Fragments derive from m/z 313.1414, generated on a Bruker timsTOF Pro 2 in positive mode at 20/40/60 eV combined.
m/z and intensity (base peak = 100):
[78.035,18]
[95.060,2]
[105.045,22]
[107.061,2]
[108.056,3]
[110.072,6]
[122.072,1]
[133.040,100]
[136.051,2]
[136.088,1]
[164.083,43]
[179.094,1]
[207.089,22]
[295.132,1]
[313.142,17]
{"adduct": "[M+H]+", "precursor_ion": "C15H17N6O2+", "fragments": "207.089 C9H11N4O2+; 164.083 C8H10N3O+; 133.040 C7H5N2O+; 110.072 C5H8N3+; 108.056 C5H6N3+; 105.045 C6H5N2+; 78.035 C5H4N+", "formula": "C15H16N6O2", "groups": "amide, lactam, nitrile, pyrazole", "smiles": "Cn1cc(N2CCC(NC(=O)c3cc(C#N)cn3C)C2=O)cn1"}
